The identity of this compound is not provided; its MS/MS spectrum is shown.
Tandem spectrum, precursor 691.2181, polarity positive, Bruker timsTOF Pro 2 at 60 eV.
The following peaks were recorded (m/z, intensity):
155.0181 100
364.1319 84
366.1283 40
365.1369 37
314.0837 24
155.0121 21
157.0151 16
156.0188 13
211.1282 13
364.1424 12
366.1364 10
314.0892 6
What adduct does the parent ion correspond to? [2M+H]+. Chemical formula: C15H23NO4S2. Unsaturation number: 5. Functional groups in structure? amide, sulfone, methoxy, thiophene. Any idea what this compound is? 3-tert-butyl-4-[4-(methoxymethyl)thiophene-2-carbonyl]-1lambda6-thiomorpholine-1,1-dione. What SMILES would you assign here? COCc1csc(C(=O)N2CCS(=O)(=O)CC2C(C)(C)C)c1.
